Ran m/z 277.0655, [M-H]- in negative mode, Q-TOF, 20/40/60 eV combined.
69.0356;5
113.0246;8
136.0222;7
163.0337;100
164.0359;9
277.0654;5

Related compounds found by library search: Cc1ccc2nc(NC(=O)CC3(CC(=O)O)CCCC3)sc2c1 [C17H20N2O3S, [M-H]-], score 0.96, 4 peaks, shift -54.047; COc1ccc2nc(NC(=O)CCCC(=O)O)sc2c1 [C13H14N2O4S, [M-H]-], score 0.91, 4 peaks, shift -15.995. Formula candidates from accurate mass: C13H14N2O3S (+0.9 ppm), C10H15FN2O4S (-3.2 ppm), C8H15ClN6OS (+4.0 ppm), C14H7FN6 (+4.1 ppm), C13H17ClF2S (+7.3 ppm); 42 CHNOPSFCl formulas within 10 ppm. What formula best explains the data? C13H14N2O3S. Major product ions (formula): 163.0337 C8H7N2S-; 136.0222 C7H6NS-; 113.0246 C5H5O3-; 69.0356 C4H5O-. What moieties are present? carboxylic acid, amide, benzene ring, thiazole. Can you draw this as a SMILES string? Cc1ccc2nc(NC(=O)CCCC(=O)O)sc2c1.
